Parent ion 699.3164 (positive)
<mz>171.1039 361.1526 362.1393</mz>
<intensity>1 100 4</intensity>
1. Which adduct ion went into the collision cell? [2M+Na]+
2. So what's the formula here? C20H22N2O3
3. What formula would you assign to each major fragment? 361.1526 C20H22N2NaO3+
4. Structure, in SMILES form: Cc1c(O)cccc1C(=O)NCC1CC(=O)N(C)C1c1ccccc1
5. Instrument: Bruker timsTOF Pro 2
6. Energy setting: 60 eV
7. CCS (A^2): 270.8
